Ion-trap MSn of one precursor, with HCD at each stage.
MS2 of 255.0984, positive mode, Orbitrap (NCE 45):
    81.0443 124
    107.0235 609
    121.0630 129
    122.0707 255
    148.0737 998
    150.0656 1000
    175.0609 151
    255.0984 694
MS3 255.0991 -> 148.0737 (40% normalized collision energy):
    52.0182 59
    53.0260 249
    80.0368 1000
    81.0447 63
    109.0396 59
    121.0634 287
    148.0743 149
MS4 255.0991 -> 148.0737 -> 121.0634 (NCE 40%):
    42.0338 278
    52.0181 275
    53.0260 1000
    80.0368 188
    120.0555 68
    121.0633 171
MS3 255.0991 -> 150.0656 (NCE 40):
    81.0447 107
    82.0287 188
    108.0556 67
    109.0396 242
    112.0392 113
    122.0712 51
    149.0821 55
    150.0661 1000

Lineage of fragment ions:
C12H11N6O+ -(C5H3N2O)-> C7H8N4+ -(CHN)-> C6H7N3+
Question: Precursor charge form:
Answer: [M+H]+
Question: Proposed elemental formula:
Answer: C12H10N6O
Question: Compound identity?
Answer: N-{2-methyl-[1,2,4]triazolo[1,5-a]pyridin-6-yl}pyrimidine-5-carboxamide
Question: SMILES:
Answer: Cc1nc2ccc(NC(=O)c3cncnc3)cn2n1
